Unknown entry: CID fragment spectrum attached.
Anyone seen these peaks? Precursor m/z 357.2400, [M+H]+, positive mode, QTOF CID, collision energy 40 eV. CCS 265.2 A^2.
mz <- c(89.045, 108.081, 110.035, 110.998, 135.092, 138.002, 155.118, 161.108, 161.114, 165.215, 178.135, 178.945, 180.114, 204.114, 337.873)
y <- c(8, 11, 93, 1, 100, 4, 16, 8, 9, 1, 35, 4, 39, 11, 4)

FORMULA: C19H28N6O
NAME: N-[1-(2,2-dimethylpropyl)-1H-pyrazol-3-yl]-4-(4-methylpyridin-2-yl)piperazine-1-carboxamide
SMILES: Cc1ccnc(N2CCN(C(=O)Nc3ccn(CC(C)(C)C)n3)CC2)c1
